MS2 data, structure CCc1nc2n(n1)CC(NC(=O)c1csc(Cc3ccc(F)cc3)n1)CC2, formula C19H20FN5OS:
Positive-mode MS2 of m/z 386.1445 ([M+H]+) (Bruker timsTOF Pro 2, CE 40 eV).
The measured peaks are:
386.145 (20), 368.135 (3), 238.034 (10), 220.023 (97), 194.044 (4), 193.109 (11), 192.028 (4), 168.114 (10), 152.010 (5), 150.103 (100), 148.088 (2), 138.103 (2), 124.088 (2), 109.045 (4), 98.007 (2), 95.061 (4)
Ion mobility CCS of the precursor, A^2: 196.9
